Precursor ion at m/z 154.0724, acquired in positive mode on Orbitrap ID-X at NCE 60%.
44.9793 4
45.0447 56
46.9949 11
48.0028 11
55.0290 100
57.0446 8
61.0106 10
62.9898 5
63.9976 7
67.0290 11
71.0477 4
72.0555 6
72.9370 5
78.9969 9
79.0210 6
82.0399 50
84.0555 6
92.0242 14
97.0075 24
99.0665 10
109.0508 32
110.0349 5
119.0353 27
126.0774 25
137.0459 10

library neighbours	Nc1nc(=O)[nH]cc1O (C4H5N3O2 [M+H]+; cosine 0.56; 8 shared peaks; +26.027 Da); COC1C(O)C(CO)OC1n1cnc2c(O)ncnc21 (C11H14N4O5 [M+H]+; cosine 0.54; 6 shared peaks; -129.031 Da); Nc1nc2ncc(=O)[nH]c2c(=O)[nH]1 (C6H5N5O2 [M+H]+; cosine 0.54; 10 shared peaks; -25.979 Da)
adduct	[M+H]+
neutral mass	153.0651
formula	C5H7N5O
neutral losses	CO (carbon monoxide) to 126.0774, CH3NO (formamide (or NH3 + CO)) to 109.0508
name	FAPy-adenine
smiles	Nc1ncnc(N)c1NC=O
